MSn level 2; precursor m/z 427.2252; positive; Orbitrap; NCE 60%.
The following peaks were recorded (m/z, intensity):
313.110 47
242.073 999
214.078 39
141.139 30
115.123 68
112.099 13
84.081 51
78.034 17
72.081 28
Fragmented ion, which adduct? [M+H]+. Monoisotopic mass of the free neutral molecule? 426.2180. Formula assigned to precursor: C22H28FN6O2+. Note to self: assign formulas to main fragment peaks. 313.110 C16H14FN4O2+; 242.073 C13H9FN3O+; 214.078 C12H9FN3+; 141.139 C8H17N2+; 115.123 C6H15N2+; 84.081 C5H10N+. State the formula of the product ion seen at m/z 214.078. C12H9FN3+. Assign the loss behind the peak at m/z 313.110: C6H14N2. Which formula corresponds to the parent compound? C22H27FN6O2. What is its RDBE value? 12. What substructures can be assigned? amide, tertiary amine, benzene ring, pyridine, piperazine, imidazole, aryl fluoride. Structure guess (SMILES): CCN1CCN(CCNC(=O)Cn2c(=O)n(-c3ccc(F)cc3)c3ncccc32)CC1. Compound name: N-[2-(4-ETHYLPIPERAZIN-1-YL)ETHYL]-2-[3-(4-FLUOROPHENYL)-2-OXO-1H,2H,3H-IMIDAZO[4,5-B]PYRIDIN-1-YL]ACETAMIDE.
